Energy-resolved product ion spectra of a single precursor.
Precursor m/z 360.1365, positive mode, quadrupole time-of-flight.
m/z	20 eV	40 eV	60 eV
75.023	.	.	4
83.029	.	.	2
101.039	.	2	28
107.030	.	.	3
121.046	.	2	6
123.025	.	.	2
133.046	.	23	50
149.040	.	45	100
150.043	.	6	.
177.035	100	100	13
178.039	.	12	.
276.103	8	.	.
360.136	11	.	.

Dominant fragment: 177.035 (C10H6FO2+) at low energy, 149.040 (C9H6FO+) at high energy.
Adduct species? [M+H]+. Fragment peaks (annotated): 177.035 C10H6FO2+, 149.040 C9H6FO+, 133.046 C9H6F+. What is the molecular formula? C18H18FN3O4. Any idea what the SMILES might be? COC1CC(c2nnc(C)o2)N(C(=O)C2=Cc3cc(F)ccc3OC2)C1.
